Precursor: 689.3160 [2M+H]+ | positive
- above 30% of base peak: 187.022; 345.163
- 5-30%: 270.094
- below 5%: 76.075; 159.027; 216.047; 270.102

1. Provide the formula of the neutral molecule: C19H24N2O2S
2. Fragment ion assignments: 345.163 C19H25N2O2S+; 187.022 C11H7OS+; 159.027 C10H7S+
3. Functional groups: amide, alcohol, tertiary amine, benzene ring, piperidine, thiophene
4. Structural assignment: CN(CCO)C1CCN(C(=O)c2cscc2-c2ccccc2)CC1
5. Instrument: Bruker timsTOF Pro 2
6. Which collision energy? 60 eV
7. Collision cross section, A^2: 258.8
